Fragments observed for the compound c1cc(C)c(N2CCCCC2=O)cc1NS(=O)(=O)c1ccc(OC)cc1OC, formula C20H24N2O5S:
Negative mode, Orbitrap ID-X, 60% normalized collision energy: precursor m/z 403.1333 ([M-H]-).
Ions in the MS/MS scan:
30-100%: 121.029 [C7H5O2-]; 182.060; 203.118 [C12H15N2O-]; 210.055; 291.113; 309.123
5-30%: 136.016; 202.110; 225.078; 282.112; 308.116; 323.139
